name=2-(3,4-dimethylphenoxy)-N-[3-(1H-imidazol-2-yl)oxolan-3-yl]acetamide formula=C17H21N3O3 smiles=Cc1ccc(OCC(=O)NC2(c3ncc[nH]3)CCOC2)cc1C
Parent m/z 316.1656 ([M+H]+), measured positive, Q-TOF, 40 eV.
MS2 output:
81.046 7 C4H5N2+
95.061 11 C5H7N2+
105.071 15 C8H9+
107.061 10 C6H7N2+
107.086 6 C8H11+
108.069 14 C6H8N2+
109.040 14 C5H5N2O+
109.077 75 C6H9N2+
119.061 13 C7H7N2+
121.041 3 C6H5N2O+
121.077 3 C7H9N2+
123.081 9 C8H11O+
135.081 27 C9H11O+
137.072 100 C7H9N2O+
